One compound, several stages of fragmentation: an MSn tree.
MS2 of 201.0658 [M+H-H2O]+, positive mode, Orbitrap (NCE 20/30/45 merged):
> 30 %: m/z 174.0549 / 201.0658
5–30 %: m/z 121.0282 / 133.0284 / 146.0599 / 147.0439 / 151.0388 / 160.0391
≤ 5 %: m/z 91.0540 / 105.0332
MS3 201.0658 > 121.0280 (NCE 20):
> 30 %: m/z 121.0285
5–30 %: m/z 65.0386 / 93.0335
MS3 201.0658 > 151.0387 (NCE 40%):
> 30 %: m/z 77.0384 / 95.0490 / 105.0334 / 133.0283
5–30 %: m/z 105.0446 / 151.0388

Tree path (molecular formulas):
C11H9N2O2+ -(C4H4N2)-> C7H5O2+
What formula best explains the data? C11H10N2O3
Structure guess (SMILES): Cn1cc(Oc2ccccc2C(=O)O)cn1
